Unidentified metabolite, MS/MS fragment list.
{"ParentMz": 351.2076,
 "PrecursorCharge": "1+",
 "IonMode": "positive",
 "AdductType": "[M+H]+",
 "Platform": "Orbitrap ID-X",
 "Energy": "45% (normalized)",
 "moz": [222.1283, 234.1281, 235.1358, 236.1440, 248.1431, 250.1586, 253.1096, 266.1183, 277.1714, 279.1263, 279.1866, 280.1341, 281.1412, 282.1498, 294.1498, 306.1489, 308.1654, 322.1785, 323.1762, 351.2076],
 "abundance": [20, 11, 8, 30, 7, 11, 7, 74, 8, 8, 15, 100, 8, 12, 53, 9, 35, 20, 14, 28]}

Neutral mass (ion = [M+H]+): 351.2076 - 1.0073 = 350.2003 Da.
Mass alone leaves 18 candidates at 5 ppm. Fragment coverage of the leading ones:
C22H26N2O2 +2.6 ppm, 93%
C12H24F2N8O2 +3.7 ppm, 92%
C14H30N4O4S +4.4 ppm, 94%
Tie-break: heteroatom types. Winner C22H26N2O2 (+2.6 ppm, RDBE 11); runner-up C14H30N4O4S needs more element kinds.
Assigned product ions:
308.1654 C20H22NO2+, loss of C2H5N
294.1498 C19H20NO2+, loss of C3H7N
280.1341 C18H18NO2+, loss of C4H9N
279.1866 C19H23N2+, loss of C3H4O2
266.1183 C17H16NO2+, loss of C5H11N
236.1440 C17H18N+, loss of C5H9NO2
222.1283 C16H16N+, loss of C6H11NO2
Identify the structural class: Alkaloids and derivatives > Eburnan-type alkaloids
Identified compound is vinpocetine; C22H26N2O2; CCOC(=O)C1=CC2(CC)CCCN3CCc4c(n1c1ccccc41)C32
